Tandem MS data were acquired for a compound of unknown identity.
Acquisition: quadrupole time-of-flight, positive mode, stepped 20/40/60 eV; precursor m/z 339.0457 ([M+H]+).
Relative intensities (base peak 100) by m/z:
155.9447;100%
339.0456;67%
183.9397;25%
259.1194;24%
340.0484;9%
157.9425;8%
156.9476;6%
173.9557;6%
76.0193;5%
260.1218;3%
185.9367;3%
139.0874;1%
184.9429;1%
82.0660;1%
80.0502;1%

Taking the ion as [M+H]+, the neutral mass is 339.0457 - 1.0073 = 338.0384 Da.
The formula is C13H15BrN4O2 (+1.7 ppm, RDBE 8).
Here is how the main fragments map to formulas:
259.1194 C13H15N4O2+, loss of hydrogen bromide (BrH)
183.9397 C6H3BrNO+, loss of C7H13N3O
155.9447 C5H3BrN+, loss of C8H13N3O2
76.0193 C5H2N+, loss of C8H14BrN3O2
Matched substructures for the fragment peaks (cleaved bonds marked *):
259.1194 *c1cccnc1C(=O)N1CCC2C(C1)NC(=O)N2C
183.9397 *C(=O)c1ncccc1Br
155.9447 *c1ncccc1Br
76.0193 *c1cccnc1*
Taken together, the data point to CN1C(=O)NC2CN(C(=O)c3ncccc3Br)CCC21 (C13H15BrN4O2).
